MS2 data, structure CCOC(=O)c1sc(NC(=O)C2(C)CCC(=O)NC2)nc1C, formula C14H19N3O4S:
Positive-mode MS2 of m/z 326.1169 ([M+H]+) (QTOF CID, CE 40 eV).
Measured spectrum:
# +++ [over 30%]
112.0762	159.0226	185.0017	187.0540	213.0333
# ++ [5 to 30%]
171.0227	241.0644	269.0594
